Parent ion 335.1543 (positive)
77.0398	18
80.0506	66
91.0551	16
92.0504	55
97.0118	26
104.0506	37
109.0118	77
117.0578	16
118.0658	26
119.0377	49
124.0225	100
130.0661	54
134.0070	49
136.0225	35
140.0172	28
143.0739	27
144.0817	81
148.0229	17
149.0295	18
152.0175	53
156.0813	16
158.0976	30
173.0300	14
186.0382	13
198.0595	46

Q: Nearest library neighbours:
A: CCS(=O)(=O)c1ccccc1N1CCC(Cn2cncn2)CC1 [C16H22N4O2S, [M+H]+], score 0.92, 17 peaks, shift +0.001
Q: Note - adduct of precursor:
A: [M+H]+
Q: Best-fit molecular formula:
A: C16H22N4O2S
Q: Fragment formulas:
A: 144.0817 C10H10N+; 124.0225 C6H6NS+; 109.0118 C6H5S+
Q: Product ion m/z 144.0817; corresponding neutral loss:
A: C6H13N3O2S
Q: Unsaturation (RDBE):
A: 8
Q: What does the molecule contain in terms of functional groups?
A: sulfone; aniline nitrogen; benzene ring; piperidine
Q: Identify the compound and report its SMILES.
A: CCS(=O)(=O)c1ccccc1N1CCC(Cn2ccnn2)CC1
Q: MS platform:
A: Bruker timsTOF Pro 2
Q: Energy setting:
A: 60 eV
Q: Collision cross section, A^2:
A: 177.3
